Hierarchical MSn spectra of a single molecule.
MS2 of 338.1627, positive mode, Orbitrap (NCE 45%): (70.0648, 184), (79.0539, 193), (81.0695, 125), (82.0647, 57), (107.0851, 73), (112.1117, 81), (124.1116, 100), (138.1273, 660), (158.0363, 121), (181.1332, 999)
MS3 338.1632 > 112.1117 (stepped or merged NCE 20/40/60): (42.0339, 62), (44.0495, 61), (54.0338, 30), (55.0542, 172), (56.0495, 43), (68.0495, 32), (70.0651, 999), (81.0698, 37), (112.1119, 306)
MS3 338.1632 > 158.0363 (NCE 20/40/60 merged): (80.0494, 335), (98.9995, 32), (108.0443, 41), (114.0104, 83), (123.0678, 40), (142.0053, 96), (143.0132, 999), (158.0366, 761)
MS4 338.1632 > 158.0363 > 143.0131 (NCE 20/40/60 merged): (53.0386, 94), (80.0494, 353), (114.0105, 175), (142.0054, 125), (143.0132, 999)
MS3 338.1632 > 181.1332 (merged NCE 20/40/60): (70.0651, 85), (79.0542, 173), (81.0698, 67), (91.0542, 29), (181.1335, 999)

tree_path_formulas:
C17H25ClN3O2+ -(C10H11ClN2O2)-> C7H14N+
C17H25ClN3O2+ -(C10H16N2O)-> C7H9ClNO+ -(CH3)-> C6H6ClNO+
C17H25ClN3O2+ -(C7H8ClNO)-> C10H17N2O+
adduct	[M+H]+
formula	C17H24ClN3O2
smiles	COc1ccc(Cl)cc1NC(=O)NC1CC2CCCC(C1)N2C
